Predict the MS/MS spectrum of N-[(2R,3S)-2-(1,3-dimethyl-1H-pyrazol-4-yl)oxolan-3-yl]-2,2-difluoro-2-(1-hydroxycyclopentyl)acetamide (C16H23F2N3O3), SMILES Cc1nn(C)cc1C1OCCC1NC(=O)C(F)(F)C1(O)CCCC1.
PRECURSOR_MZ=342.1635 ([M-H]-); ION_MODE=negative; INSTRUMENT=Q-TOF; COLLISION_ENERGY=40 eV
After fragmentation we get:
94.0111[16] / 95.0619[7] / 176.0816[2] / 185.0607[2] / 188.0831[34] / 206.0934[92] / 208.0890[5] / 258.1069[100]
Ion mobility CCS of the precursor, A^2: 181.0
